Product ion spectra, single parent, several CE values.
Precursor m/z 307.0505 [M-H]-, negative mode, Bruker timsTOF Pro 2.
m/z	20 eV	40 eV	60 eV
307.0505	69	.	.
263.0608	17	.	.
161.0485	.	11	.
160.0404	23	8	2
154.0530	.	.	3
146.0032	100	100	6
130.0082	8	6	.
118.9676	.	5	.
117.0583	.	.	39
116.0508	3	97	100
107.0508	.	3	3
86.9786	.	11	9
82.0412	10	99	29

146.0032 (C3H4N3O2S-) is most intense at low collision energy but is overtaken by 116.0508 (C8H6N-) at high collision energy.
1. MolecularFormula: C12H12N4O4S
2. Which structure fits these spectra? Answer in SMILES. Cn1nncc1S(=O)(=O)N1CCc2cc(C(=O)O)ccc21
